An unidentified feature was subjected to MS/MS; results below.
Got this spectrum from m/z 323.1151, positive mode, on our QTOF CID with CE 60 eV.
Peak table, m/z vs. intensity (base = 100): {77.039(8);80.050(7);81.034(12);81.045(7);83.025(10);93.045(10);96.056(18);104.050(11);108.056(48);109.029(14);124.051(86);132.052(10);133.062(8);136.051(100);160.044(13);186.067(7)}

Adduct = [M+H]+
Neutral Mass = 322.1066
Fragments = 124.051 C5H6N3O+; 108.056 C5H6N3+; 96.056 C4H6N3+
Formula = C17H14N4O3
Groups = amide; nitrile; benzene ring; furan; pyrazole
Smiles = C(#N)c1cccc(OCc2ccoc2C(=O)Nc2ccn(C)n2)c1
Name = 3-[(3-cyanophenoxy)methyl]-N-(1-methyl-1H-pyrazol-3-yl)furan-2-carboxamide
